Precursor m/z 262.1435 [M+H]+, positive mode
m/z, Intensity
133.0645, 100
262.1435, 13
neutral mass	261.1365
candidate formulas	C15H19NO3 (-1.0 ppm), C9H20N5O2P (+2.9 ppm), C8H16FN7O2 (+4.9 ppm); 7 CHNOPSFCl formulas within 5 ppm
formula	C15H19NO3
name	1-(2,3-DIMETHYLBENZOYL)PIPERIDINE-2-CARBOXYLIC ACID
smiles	Cc1cccc(C(=O)N2CCCCC2C(=O)O)c1C
instrument	Orbitrap ID-X
collision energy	15% (normalized)
